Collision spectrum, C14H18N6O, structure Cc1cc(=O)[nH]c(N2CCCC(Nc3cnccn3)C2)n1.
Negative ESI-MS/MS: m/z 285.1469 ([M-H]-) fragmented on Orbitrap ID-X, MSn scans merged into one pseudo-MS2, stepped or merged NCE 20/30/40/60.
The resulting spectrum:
STRONG, over 30% | 94.041 190.099 285.146
MEDIUM, 5 to 30% | 40.019 41.014 67.030 107.062 162.067
WEAK, up to 5% | 41.998 50.003 65.003 79.030 96.057 109.041 122.036 136.052
